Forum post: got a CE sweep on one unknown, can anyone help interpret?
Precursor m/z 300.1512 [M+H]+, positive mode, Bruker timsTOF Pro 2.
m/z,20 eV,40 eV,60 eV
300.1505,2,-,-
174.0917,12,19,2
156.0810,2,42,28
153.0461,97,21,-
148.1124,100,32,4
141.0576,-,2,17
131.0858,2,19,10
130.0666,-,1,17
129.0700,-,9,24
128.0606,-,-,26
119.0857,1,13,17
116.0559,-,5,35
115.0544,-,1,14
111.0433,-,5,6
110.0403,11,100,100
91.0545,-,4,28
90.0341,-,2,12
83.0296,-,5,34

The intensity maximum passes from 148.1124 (C10H14N+) at low energy to 110.0403 (C6H5FN+) at high energy.
Top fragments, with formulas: 174.0917 C11H12NO+, 156.0810 C11H10N+, 153.0461 C7H6FN2O+, 148.1124 C10H14N+, 141.0576 C10H7N+, 131.0858 C10H11+, 129.0700 C10H9+, 119.0857 C9H11+. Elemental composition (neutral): C17H18FN3O. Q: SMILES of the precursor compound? c1ccc(F)c(CNC(=O)N2CCc3cc(C)ccc3C2)n1.
